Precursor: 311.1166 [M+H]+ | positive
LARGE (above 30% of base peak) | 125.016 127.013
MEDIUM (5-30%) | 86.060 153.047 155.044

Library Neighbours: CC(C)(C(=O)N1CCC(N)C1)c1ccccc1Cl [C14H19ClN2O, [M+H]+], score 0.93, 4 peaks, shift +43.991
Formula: C15H19ClN2O3
Precursor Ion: C15H20ClN2O3+
Smiles: CC(C)(C(=O)N1CCOC(C(N)=O)C1)c1ccccc1Cl
Instrument: Bruker timsTOF Pro 2
Collision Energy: 40 eV
Ccs: 162.9
